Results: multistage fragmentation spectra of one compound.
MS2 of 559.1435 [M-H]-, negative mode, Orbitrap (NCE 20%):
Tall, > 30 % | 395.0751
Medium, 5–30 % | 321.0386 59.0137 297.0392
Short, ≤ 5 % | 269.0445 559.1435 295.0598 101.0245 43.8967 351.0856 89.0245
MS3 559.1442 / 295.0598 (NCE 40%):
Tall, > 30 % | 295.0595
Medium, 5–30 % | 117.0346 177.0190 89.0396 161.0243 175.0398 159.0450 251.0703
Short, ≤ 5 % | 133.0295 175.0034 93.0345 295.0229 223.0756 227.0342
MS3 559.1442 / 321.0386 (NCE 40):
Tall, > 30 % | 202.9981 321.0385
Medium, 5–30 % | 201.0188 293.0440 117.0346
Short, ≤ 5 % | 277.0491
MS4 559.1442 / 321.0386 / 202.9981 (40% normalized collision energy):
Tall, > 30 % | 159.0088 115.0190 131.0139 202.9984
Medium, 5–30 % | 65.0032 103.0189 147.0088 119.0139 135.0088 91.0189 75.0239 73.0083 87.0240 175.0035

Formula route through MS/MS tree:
C27H27O13-, minus C10H16O8 gives C17H11O5-
C27H27O13-, minus C9H18O7 gives C18H9O6-, minus C8H6O gives C10H3O5-
Formula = C27H28O13
Np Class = Shikimates and Phenylpropanoids; Flavonoids; Flavones
Smiles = CC1OC(c2c(O)cc3oc(-c4ccc(O)cc4)cc(=O)c3c2O)C(OC2OC(C)C(O)C(O)C2O)C(O)C1=O
Name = Apimaysin
Reported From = Zea mays
